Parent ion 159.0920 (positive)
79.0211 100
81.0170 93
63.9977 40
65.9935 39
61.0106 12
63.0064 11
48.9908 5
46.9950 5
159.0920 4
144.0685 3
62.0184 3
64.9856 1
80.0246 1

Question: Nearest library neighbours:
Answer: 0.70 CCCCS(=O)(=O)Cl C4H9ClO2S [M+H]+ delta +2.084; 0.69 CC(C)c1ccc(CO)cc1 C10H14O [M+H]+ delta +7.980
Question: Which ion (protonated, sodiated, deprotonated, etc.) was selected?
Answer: [M]+
Question: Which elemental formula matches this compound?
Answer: C10H11N2+
Question: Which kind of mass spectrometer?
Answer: Orbitrap ID-X
Question: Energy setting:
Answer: 45% (normalized)
